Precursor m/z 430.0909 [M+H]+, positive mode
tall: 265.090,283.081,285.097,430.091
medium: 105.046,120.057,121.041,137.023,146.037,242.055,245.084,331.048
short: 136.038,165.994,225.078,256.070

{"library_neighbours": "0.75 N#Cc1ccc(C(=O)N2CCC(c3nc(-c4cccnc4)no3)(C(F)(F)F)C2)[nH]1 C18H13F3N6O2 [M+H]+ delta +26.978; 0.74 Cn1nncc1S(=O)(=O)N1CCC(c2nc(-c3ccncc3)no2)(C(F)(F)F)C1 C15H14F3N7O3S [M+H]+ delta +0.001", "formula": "C15H14F3N7O3S", "fragments": "331.048 C12H10F3N4O2S+; 285.097 C12H12F3N4O+; 283.081 C12H10F3N4O+; 256.070 C11H9F3N3O+; 242.055 C10H7F3N3O+", "smiles": "Cn1nncc1S(=O)(=O)N1CCC(c2nc(-c3cccnc3)no2)(C(F)(F)F)C1", "instrument": "Bruker timsTOF Pro 2", "collision_energy": "20/40/60 eV combined", "ccs": "183.7"}
